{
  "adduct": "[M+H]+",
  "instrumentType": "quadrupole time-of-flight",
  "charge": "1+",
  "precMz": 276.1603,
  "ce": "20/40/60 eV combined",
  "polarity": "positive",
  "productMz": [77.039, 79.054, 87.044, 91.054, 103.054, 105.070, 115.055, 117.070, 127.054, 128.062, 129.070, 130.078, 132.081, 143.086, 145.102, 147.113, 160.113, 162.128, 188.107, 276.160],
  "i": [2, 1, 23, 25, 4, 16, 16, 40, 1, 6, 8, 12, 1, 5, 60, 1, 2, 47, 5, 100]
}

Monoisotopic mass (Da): 275.1521. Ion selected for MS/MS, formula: C16H22NO3+. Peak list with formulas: 162.128 C11H16N+; 145.102 C11H13+; 117.070 C9H9+; 91.054 C7H7+; 87.044 C4H7O2+. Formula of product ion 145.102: C11H13+. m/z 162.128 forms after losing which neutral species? C5H6O3. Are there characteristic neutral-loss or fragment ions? 91.054 = benzyl/tropylium. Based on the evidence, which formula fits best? C16H21NO3. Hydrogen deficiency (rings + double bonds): 7. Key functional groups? amide; benzene ring. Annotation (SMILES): CCC1c2ccccc2CCN1C(=O)C1COCCO1.
